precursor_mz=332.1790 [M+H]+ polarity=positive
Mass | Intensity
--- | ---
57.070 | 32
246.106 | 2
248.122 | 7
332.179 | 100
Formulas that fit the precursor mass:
C10H21N9O4 (+0.2 ppm), C18H25N3OS (-0.3 ppm), C13H25F4N3S (+3.6 ppm); 17 CHNOPSFCl formulas within 5 ppm
Formula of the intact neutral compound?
C18H25N3OS
Sum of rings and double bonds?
8
Functional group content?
amide; benzene ring; piperazine; thiazole
SMILES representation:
Cc1ccc(C)c2sc(N3CCN(C(=O)C(C)(C)C)CC3)nc12
Instrument:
Orbitrap ID-X
CE:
20% (normalized)
